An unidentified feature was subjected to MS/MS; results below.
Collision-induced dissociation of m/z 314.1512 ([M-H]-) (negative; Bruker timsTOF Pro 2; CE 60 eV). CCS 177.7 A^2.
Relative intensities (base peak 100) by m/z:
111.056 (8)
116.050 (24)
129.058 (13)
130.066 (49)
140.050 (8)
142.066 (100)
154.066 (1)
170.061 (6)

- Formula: C17H21N3O3
- Predicted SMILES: COC1CC(C(N)=O)N(C(=O)Cn2c(C)cc3ccccc32)C1
- Best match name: (2S,4S)-4-methoxy-1-[2-(2-methyl-1H-indol-1-yl)acetyl]pyrrolidine-2-carboxamide
